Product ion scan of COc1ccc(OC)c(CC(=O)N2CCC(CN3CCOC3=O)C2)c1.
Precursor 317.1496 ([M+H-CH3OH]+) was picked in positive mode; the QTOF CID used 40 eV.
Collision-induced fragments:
185.0575 / 860 | 165.0515 / 999 = C9H9O3+ | 164.0436 / 72 = C9H8O3+ | 116.0615 / 22 = C9H8+ | 90.0918 / 555 | 72.0818 / 46
CCS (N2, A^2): 163.6
